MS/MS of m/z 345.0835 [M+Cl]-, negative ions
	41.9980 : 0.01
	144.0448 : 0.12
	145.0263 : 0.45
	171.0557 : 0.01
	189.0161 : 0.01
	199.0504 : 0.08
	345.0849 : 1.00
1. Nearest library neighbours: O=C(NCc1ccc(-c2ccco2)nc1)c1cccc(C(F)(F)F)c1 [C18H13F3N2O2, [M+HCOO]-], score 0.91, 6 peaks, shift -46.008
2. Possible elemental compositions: C18H18N2OS (+0.4 ppm), C10H14N8O4 (+1.0 ppm), C17H20ClFO2 (+1.7 ppm), C7H18ClF3N6O2 (+2.9 ppm), C9H18F4N2O5 (-3.5 ppm); 21 CHNOPSFCl formulas within 5 ppm
3. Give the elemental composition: C18H18N2OS
4. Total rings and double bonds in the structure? 11
5. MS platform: Orbitrap ID-X
6. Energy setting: stepped or merged NCE 20/45/60
